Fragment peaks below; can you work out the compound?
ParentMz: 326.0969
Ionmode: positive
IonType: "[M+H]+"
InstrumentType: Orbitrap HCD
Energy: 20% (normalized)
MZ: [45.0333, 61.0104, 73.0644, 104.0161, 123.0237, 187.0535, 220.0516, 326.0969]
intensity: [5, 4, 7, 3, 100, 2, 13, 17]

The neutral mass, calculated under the [M+H]+ assumption, is 326.0969 - 1.0073 = 325.0896 Da.
5 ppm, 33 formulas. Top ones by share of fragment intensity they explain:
C14H16FN3O3S -0.1 ppm, 100%
C9H17ClFN7OS +2.6 ppm, 100%
C8H17FN7O2PS +3.1 ppm, 100%
Coverage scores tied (C14H16FN3O3S, C9H17ClFN7OS); formula set to C14H16FN3O3S (-0.1 ppm, RDBE 8).
Breaking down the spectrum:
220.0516 C10H7FN3O2+, loss of C4H10OS
123.0237 C7H4FO+, loss of C7H13N3O2S
73.0644 C4H9O+, loss of C10H8FN3O2S
61.0104 C2H5S+, loss of C12H12FN3O3
45.0333 C2H5O+, loss of C12H12FN3O2S
Fragment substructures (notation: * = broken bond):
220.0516 *c1nnc(CNC(=O)c2ccc(F)cc2)o1
123.0237 *C(=O)c1ccc(F)cc1
73.0644 *CCOCC
Note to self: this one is CCOCCSc1nnc(CNC(=O)c2ccc(F)cc2)o1, C14H16FN3O3S.
